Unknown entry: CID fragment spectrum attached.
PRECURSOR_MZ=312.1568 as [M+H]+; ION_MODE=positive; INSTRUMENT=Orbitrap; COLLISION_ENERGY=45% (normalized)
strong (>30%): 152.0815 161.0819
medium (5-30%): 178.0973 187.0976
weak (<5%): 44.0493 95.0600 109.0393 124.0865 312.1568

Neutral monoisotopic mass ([M+H]+): 312.1568 - 1.0073 = 311.1495 Da
Only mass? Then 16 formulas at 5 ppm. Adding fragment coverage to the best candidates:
C15H17N7O +0.2 ppm, 100%
C12H18FN7O2 -3.5 ppm, 100%
C14H21F4NO2 -4.2 ppm, 28%
C14H21N3O5 +4.5 ppm, 42%
Fragment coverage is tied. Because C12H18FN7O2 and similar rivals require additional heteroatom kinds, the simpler C15H17N7O is chosen (+0.2 ppm; RDBE 11).
Observed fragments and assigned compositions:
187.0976 C10H11N4+, loss of C5H7N3O
178.0973 C9H12N3O+, loss of C6H6N4
161.0819 C8H9N4+, loss of C7H9N3O
152.0815 C7H10N3O+, loss of C8H8N4
The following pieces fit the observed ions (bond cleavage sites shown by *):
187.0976 *CCN(CC*)c1ncnc2[nH]ccc12
178.0973 *CCN(CC*)c1nccc(OC)n1
Our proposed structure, COc1ccnc(N2CCN(c3ncnc4[nH]ccc34)CC2)n1, matches the formula C15H17N7O.
